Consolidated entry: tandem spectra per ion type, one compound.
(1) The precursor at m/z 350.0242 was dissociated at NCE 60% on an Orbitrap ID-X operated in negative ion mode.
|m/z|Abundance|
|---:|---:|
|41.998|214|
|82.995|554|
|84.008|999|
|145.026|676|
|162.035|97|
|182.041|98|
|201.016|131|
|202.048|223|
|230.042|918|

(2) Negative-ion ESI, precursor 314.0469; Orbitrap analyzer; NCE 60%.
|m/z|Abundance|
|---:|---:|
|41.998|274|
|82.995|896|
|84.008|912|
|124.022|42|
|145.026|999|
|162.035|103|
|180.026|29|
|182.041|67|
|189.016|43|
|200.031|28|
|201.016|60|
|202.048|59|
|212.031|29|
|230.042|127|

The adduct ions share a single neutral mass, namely 315.0548 from 350.0242 as [M+Cl]-, 315.0542 from 314.0469 as [M-H]-.
{"formula": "C14H12F3NO2S", "fragments": "from the [M-H]- precursor, 124.022 C6H6NS-, 84.008 C3H2NO2-, 41.998 CNO-", "smiles": "c1(C(O)CNC(=O)c2cccc(C(F)(F)F)c2)cccs1"}
